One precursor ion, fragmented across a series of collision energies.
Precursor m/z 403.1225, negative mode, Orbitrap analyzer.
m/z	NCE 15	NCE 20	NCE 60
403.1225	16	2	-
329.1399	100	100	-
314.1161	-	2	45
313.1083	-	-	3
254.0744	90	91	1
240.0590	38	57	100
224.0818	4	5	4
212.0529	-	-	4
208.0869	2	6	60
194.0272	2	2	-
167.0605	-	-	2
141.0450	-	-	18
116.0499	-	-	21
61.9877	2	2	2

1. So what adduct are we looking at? [M-H]-
2. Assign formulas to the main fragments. 254.0744 C14H12N3S-; 240.0590 C13H10N3S-; 208.0869 C13H10N3-; 116.0499 C8H6N-
3. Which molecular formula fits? C22H20N4O2S
4. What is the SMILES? COc1ccc(NC(=O)CSc2cc(C)nc3c(-c4ccccc4)cnn23)cc1
